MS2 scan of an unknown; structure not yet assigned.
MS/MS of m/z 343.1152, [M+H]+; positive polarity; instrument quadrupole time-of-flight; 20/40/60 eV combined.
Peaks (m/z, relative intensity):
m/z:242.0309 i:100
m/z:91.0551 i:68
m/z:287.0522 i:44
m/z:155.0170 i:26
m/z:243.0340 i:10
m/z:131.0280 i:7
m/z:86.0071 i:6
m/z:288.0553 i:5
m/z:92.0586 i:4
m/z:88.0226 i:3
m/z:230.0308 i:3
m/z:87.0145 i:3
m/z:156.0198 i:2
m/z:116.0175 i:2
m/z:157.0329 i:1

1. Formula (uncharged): C15H22N2O3S2
2. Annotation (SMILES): Cc1cccc(S(=O)(=O)N2CSCC2C(=O)NC(C)(C)C)c1
